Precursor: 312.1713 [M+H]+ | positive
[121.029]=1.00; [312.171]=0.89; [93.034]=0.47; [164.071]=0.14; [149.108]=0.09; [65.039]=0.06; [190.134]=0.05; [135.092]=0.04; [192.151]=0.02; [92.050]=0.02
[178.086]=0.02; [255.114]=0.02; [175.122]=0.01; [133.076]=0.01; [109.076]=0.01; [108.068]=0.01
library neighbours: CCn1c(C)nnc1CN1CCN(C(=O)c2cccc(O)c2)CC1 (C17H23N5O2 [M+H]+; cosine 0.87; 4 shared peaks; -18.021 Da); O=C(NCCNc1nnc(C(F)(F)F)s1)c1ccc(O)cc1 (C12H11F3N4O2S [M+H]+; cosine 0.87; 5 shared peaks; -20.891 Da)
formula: C18H21N3O2
groups: amide, phenol, benzene ring, pyridine, piperazine
smiles: n1c(C)cccc1N1CCN(C(=O)c2cccc(O)c2)C(C)C1
instrument: Bruker timsTOF Pro 2
collision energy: 20/40/60 eV combined
ccs: 168.7
